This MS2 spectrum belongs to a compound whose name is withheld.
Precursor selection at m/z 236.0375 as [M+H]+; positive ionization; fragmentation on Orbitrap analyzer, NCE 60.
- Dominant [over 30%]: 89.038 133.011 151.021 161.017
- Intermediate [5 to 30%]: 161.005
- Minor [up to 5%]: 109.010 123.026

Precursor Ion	C11H10NO3S+
Fragments	161.005 C9H5OS+, 133.011 C8H5S+
Neutral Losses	C2H5NO2 (glycine) to 161.005
Formula	C11H9NO3S
Rdbe	8
Smiles	C(NC(=O)c1ccc2sccc2c1)C(=O)O
